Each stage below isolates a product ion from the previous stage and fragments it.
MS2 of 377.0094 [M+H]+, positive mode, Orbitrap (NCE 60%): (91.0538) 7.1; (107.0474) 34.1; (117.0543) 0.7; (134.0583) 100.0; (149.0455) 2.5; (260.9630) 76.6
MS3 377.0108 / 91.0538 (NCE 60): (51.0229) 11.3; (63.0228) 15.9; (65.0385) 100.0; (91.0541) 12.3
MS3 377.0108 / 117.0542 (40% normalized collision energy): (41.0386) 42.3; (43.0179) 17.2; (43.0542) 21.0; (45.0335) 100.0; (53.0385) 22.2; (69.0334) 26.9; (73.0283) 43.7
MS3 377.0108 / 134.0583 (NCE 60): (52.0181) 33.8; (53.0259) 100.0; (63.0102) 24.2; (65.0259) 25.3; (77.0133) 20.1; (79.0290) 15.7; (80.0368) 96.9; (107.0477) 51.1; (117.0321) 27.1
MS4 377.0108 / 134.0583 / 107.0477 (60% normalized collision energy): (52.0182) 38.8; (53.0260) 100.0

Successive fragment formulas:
C11H14IN4O3+, minus C6H5IN4 gives C5H9O3+
C11H14IN4O3+, minus C5H8IO3 gives C6H6N4+, minus CHN gives C5H5N3+
Q: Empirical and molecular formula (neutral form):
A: C11H13IN4O3
Q: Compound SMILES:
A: Nc1ncnc2c1c(I)cn2C1CC(O)C(CO)O1
